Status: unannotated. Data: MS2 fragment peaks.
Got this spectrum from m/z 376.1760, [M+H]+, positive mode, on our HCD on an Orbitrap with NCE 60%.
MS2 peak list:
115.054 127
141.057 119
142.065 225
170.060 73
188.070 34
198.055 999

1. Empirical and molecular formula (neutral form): C21H21N5O2
2. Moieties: amide, aniline nitrogen, benzene ring, pyridine, piperidine, pyrimidine
3. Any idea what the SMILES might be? Nc1nccc(C2CCCN(C(=O)c3ccc(Oc4cccnc4)cc3)C2)n1
